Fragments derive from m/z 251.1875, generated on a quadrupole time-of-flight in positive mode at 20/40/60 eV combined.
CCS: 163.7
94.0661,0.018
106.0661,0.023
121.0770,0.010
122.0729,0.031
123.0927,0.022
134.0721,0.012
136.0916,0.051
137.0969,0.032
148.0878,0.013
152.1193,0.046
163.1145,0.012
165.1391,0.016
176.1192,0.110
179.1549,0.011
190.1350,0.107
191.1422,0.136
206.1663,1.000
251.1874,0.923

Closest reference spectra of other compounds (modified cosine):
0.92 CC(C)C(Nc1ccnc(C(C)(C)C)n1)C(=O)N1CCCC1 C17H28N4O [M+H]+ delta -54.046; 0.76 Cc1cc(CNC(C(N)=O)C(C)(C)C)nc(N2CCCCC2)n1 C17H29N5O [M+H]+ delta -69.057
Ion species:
[M+H]+
Which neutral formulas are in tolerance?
C10H23FN4O2 (-1.1 ppm), C11H27N2O2P (-3.2 ppm), C13H22N4O (+3.4 ppm), C12H27ClN2O (-3.9 ppm), C12H26O5 (+8.8 ppm)
Composition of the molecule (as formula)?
C13H22N4O
Which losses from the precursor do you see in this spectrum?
CH3NO (formamide (or NH3 + CO)) to 206.1663
Tentative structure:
C(Nc1ccnc(C(C)(C)C)n1)(C(N)=O)C(C)C
